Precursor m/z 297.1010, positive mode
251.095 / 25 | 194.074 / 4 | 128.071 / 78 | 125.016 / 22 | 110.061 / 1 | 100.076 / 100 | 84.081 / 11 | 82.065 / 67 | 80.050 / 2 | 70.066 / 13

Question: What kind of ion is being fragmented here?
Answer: [M+H]+
Question: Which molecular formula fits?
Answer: C14H17ClN2O3
Question: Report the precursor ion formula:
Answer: C14H18ClN2O3+
Question: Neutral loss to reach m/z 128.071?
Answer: C8H8ClNO
Question: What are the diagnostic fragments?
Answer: 125.016 = chlorobenzyl, 70.066 = pyrrolinium (proline/pyrrolidine immonium)
Question: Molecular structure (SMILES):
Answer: O=C(CN1CCCC1C(=O)O)NCc1cccc(Cl)c1
Question: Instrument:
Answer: Bruker timsTOF Pro 2
Question: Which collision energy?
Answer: 40 eV
Question: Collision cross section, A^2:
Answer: 173.4
